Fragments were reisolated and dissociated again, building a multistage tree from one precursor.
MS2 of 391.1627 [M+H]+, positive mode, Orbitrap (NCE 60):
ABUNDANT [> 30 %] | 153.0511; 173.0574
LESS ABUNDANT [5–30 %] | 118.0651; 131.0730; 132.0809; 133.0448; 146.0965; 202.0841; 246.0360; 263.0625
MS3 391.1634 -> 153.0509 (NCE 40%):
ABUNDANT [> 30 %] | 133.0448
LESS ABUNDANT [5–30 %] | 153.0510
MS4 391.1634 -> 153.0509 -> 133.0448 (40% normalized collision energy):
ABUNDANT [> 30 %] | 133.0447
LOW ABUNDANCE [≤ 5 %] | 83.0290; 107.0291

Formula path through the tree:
C21H22F3N2O2+ -(C12H15FN2O2)-> C9H7F2+ -(FH)-> C9H6F+
Q: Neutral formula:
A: C21H21F3N2O2
Q: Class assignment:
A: Organoheterocyclic compounds / Benzoxazines
Q: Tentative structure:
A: O=C1Nc2ccccc2C2(CCN(CCc3ccc(C(F)(F)F)cc3)CC2)O1
